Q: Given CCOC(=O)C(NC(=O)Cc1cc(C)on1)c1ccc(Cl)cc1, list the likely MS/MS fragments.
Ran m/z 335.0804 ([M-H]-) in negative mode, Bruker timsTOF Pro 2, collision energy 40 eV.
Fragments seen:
# Peak m/z;Rel. Int. (%);Ion
82.0304;100;C4H4NO-
138.0435;10;C6H6N2O2-
150.9954;83;C8H4ClO-
183.0561;8;
204.0221;7;
206.0014;7;C10H5ClNO2-
218.0244;6;
219.0327;96;C11H8ClN2O-
233.0120;10;
246.0326;18;C13H9ClNO2-
247.0279;19;C12H8ClN2O2-
261.0444;8;C13H10ClN2O2-
